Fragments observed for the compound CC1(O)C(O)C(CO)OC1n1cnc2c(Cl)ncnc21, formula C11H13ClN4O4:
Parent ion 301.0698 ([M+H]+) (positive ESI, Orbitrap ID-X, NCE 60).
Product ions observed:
```text
43.0176 [2] = C2H3O+
83.0487 [2] = C5H7O+
85.0281 [4] = C4H5O2+
92.0240 [4]
107.0236 [3]
111.0438 [3] = C6H7O2+
119.0350 [29] = C5H3N4+
137.0456 [10]
155.0118 [100] = C5H4ClN4+
```
